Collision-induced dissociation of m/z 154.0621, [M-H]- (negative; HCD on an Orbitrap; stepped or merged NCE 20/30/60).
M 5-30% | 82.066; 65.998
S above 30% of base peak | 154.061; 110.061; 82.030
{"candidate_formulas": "C6H9N3O2 (-0.6 ppm)", "formula": "C6H9N3O2", "smiles": "Cn1cc(CCC(=O)O)nn1"}
